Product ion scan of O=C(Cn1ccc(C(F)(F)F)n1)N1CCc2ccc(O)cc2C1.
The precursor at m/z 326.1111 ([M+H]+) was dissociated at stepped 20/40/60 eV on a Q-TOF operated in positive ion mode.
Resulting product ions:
s (30-100%): 326.1123 [C15H15F3N3O2+], 149.0327 [C5H4F3N2+], 148.0763 [C9H10NO+], 133.0622. m (5-30%): 190.0871 [C11H12NO2+], 172.0760 [C11H10NO+], 162.0919 [C10H12NO+], 150.0917 [C9H12NO+], 146.0610, 121.0653 [C8H9O+], 105.0704 [C8H9+], 103.0548 [C8H7+], 101.0203, 77.0393. w (0-5%): 308.1019 [C15H13F3N3O+], 131.0497, 115.0546 [C9H7+], 99.0355 [C4H4FN2+], 91.0550, 79.0550.
CCS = 176.2
